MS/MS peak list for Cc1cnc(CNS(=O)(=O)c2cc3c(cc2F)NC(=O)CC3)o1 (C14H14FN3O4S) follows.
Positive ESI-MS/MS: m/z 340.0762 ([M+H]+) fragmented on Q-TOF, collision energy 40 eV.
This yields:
{"ms2": [[96.0448, 1.00], [123.0435, 0.02], [152.0497, 0.18], [164.0508, 0.32], [180.0464, 0.37], [212.0202, 0.06]]}
CCS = 263.6
